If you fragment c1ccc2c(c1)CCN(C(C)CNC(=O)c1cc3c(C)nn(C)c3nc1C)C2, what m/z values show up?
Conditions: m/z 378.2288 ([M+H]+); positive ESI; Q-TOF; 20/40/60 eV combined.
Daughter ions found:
119.0609 = 3%, 133.0768 = 2%, 160.0878 = 22% "C9H10N3+", 174.1285 = 2% "C12H16N+", 188.0833 = 100% "C10H10N3O+", 245.1411 = 70% "C13H17N4O+", 378.2298 = 48% "C22H28N5O+"
CCS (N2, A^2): 199.5
